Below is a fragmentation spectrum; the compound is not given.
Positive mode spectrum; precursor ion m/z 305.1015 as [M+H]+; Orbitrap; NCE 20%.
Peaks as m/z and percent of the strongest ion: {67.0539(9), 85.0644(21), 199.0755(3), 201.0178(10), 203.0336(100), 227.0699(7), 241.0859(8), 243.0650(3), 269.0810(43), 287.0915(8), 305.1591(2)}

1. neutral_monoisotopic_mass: 304.0947
2. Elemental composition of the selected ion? C16H17O6+
3. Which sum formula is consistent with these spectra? C16H16O6
4. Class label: Phenylpropanoids and polyketides > Coumarins and derivatives > Furanocoumarins
5. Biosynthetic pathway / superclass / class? Shikimates and Phenylpropanoids; Coumarins
6. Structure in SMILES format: CC(C)(O)C(O)COc1c2occc2cc2ccc(=O)oc12
7. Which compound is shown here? Heraclenol
8. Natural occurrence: Skimmia laureola, Rhadinothamnus rudis, Metrodorea flavida, among others
